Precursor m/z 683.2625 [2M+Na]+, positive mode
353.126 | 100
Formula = C21H18N2O2
Instrument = Bruker timsTOF Pro 2
Collision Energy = 20 eV
Ccs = 244.1
